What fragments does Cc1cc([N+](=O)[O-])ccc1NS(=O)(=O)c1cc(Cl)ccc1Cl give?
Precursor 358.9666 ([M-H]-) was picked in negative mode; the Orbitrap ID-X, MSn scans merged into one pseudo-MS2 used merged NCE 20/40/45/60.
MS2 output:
45.9932/41 <NO2->;77.9651/4 <NO2S->;144.9615/31 <C6H3Cl2->;150.0434/12 <C7H6N2O2->;151.0512/54 <C7H7N2O2->
208.9231/8 <C6H3Cl2O2S->;295.0036/6;358.9647/100 <C13H9Cl2N2O4S->
